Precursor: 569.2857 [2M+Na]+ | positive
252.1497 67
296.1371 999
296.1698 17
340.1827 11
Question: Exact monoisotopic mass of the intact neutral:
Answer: 273.1477
Question: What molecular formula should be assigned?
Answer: C15H19N3O2
Question: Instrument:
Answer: Bruker timsTOF Pro 2
Question: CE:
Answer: 40 eV
Question: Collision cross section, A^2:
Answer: 255.4
